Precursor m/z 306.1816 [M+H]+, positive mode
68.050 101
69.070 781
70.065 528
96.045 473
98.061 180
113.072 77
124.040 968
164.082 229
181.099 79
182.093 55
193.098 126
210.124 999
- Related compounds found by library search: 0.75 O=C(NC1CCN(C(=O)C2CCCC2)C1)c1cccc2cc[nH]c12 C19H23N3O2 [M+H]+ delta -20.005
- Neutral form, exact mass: 305.1739
- Suggest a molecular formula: C16H23N3O3
- Note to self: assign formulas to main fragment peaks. 210.124 C10H16N3O2+; 124.040 C6H6NO2+; 69.070 C5H9+
- Proposed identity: N-(1-cyclopentanecarbonylpyrrolidin-3-yl)-2,4-dimethyl-1,3-oxazole-5-carboxamide
- Structure, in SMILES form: Cc1nc(C)c(C(=O)NC2CCN(C(=O)C3CCCC3)C2)o1
- MS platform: Bruker timsTOF Pro 2
- Energy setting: 40 eV
- Collision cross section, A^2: 176.1
